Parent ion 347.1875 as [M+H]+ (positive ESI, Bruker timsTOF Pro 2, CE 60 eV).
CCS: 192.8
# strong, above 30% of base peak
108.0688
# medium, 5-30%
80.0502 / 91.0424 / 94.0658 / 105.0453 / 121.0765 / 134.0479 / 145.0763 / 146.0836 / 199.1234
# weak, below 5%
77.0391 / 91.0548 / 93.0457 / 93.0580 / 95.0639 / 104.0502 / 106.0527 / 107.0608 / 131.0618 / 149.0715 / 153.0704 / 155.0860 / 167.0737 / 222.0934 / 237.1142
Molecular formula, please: C21H22N4O. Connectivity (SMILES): Cn1cc(C2CC2C(=O)Nc2cc(CCc3ccccc3)ccn2)cn1. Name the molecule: (1R,2R)-2-(1-methyl-1H-pyrazol-4-yl)-N-[4-(2-phenylethyl)pyridin-2-yl]cyclopropane-1-carboxamide.
